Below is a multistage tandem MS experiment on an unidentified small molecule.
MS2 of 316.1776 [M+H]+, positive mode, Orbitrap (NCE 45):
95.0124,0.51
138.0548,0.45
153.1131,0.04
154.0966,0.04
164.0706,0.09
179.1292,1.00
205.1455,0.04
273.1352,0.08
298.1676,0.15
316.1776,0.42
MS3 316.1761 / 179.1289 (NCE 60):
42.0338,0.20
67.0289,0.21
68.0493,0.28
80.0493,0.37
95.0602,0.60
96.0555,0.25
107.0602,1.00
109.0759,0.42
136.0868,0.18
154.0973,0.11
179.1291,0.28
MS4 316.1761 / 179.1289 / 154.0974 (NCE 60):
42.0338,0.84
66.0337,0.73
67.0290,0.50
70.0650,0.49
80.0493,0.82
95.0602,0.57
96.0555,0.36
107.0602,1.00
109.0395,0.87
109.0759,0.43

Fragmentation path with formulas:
C16H22N5O2+, minus C7H7NO2 gives C9H15N4+
Q: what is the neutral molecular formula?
C16H21N5O2
SMILES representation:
Cc1cc(N(C)C)nc(N2CCN(C(=O)c3ccco3)CC2)n1
What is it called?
2-[4-(furan-2-carbonyl)piperazin-1-yl]-N,N,6-trimethylpyrimidin-4-amine
